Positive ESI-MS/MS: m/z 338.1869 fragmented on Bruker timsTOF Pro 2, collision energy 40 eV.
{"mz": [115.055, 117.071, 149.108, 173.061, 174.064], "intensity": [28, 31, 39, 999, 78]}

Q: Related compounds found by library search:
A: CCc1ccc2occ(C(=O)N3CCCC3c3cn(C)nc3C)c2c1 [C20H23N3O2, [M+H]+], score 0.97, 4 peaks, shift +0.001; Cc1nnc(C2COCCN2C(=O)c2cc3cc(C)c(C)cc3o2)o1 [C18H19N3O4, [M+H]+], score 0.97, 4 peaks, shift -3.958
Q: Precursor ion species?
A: [M+H]+
Q: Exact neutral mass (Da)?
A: 337.1790
Q: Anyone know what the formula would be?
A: C20H23N3O2
Q: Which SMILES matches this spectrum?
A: Cc1n[nH]c(C)c1C1CCCN1C(=O)c1oc2c(C)cccc2c1C
